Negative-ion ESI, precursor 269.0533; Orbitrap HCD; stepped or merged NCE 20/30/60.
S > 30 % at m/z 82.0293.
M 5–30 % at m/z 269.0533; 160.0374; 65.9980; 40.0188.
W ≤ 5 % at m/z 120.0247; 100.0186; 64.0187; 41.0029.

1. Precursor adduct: [M-H]-
2. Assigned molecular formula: C12H9F3N2O2
3. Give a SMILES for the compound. Cc1oncc1C(=O)Nc1ccc(C(F)(F)F)cc1
4. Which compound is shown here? leflunomide
